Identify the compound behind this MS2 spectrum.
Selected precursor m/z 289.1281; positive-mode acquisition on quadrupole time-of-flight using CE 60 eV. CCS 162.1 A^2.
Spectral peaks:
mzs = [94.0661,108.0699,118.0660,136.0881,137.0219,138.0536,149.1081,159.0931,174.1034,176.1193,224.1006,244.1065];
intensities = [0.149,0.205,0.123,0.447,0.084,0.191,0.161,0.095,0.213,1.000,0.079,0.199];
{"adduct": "[M+H]+", "formula": "C12H15F3N4O", "groups": "amide, pyrrolidine, pyrimidine, trifluoromethyl", "smiles": "Cc1cc(N2CC(C(N)=O)C(C(F)(F)F)C2)nc(C)n1"}
